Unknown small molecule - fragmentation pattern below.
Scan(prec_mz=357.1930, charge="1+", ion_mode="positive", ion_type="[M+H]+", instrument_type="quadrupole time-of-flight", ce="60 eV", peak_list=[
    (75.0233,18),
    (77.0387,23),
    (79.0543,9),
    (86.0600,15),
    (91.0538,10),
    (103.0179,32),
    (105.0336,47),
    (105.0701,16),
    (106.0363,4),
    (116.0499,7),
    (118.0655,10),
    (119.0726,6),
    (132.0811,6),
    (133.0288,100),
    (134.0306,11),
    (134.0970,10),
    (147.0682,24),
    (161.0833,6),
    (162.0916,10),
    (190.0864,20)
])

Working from [M+H]+: M = 357.1930 - 1.0073 = 356.1857 Da.
Formula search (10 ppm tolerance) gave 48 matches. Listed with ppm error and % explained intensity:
C16H25FN4O4 -0.7 ppm, 90%
C19H24N4O3 +2.5 ppm, 90%
C13H25N8O2P +5.4 ppm, 93%
C12H21FN10O2 +6.8 ppm, 91%
Tie-break: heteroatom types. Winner C19H24N4O3 (+2.5 ppm, RDBE 10); runner-up C13H25N8O2P needs more element kinds.
Main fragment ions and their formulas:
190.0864 C11H12NO2+, loss of C8H13N3O
133.0288 C8H5O2+, loss of C11H20N4O
105.0336 C7H5O+, loss of C12H20N4O2; benzoyl
103.0179 C7H3O+, loss of C12H22N4O2
77.0387 C6H5+, loss of C13H20N4O3; phenyl
Confirmed: CCN(C)C(=O)c1cccc(C(=O)N2CCC(c3nc(C)no3)CC2)c1 (C19H24N4O3).
